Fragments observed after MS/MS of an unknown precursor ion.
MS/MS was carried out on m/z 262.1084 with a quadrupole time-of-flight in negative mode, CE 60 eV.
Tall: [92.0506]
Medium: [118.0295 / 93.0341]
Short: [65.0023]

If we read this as [M-H]-, the neutral should be 262.1084 + 1.0073 = 263.1157 Da.
Formula: C14H17NO4, -0.3 ppm, RDBE 7 (one of 16 candidates at 10 ppm).
Subformula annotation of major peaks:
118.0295 C7H4NO-, loss of C7H12O3
93.0341 C6H5O-, loss of C8H11NO3
92.0506 C6H6N-, loss of C8H10O4
Spectrum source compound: COC1(CC(=O)Nc2ccc(C(=O)O)cc2)CCC1, C14H17NO4.
